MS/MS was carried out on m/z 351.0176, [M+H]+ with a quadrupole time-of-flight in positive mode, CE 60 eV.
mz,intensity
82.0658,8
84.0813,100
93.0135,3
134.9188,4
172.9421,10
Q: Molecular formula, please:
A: C12H16BrFN2O2S
Q: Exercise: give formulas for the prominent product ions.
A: 84.0813 C5H10N+, 82.0658 C5H8N+
Q: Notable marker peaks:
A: 84.0813 = tetrahydropyridinium (piperidine type)
Q: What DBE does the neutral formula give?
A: 5
Q: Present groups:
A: secondary amine, sulfonamide, benzene ring, piperidine, aryl fluoride, aryl bromide
Q: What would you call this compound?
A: 2-bromo-4-fluoro-N-methyl-N-(piperidin-4-yl)benzene-1-sulfonamide
Q: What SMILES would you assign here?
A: CN(C1CCNCC1)S(=O)(=O)c1ccc(F)cc1Br
